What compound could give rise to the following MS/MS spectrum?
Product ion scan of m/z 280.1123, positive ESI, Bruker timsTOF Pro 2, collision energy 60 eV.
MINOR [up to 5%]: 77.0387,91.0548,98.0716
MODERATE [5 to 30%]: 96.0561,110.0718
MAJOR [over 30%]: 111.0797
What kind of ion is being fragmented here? [M+H]+. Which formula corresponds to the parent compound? C13H17N3O2S. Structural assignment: Cc1ccc(S(=O)(=O)Cc2nnc(C)n2C)cc1C.
